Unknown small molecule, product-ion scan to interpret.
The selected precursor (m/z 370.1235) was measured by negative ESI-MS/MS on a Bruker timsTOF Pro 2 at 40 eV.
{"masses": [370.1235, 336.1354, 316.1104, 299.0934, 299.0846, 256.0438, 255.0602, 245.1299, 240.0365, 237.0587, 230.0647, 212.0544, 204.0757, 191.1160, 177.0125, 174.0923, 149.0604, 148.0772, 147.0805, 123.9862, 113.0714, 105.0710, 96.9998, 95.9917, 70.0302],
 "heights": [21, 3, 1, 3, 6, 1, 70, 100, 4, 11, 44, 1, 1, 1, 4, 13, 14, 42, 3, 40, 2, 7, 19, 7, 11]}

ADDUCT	[M-H]-
FORMULA	C19H21N3O3S
SMILES	CCc1ccc(C(=O)Nc2sccc2C(=O)N2CCNC(=O)CC2)cc1
